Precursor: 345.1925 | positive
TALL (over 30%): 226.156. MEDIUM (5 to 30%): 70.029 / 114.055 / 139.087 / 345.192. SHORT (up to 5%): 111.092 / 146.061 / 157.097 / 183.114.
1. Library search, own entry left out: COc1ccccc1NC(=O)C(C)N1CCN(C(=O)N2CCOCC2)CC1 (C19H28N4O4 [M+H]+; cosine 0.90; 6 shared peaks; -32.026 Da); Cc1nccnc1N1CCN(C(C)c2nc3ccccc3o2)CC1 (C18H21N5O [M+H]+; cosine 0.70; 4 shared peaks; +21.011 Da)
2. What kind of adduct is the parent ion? [M+H]+
3. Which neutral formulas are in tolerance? C18H24N4O3 (+1.1 ppm), C13H27F3N4OS (-1.6 ppm), C13H24F4N4O2 (+4.9 ppm), C11H29FN6OS2 (+7.0 ppm), C16H31F3S2 (+9.6 ppm); 43 CHNOPSFCl formulas within 10 ppm
4. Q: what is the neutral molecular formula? C18H24N4O3
5. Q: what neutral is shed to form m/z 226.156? C7H5NO
6. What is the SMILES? CC(c1nc2ccccc2o1)N1CCN(C(=O)N2CCOCC2)CC1
7. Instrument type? Bruker timsTOF Pro 2
8. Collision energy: stepped 20/40/60 eV
9. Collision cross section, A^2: 183.0
